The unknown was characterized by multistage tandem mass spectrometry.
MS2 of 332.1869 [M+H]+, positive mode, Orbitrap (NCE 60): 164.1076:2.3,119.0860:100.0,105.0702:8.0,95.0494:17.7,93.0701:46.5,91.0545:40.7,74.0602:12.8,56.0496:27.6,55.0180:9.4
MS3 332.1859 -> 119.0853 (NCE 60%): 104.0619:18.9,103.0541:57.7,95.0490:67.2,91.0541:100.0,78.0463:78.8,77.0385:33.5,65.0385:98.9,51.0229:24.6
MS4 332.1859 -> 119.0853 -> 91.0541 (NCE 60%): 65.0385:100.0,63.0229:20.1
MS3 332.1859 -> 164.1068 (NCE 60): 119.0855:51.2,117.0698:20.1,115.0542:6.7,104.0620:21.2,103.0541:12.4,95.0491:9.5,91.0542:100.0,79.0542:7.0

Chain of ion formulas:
C19H26NO4+ -(C10H15NO4)-> C9H11+ -(C2H4)-> C7H7+
C19H26NO4+ -(C9H12O3)-> C10H14NO+
{"formula": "C19H25NO4", "smiles": "CCc1ccccc1CC(=O)NC1CCOC2(C1)CC(C(=O)O)C2"}
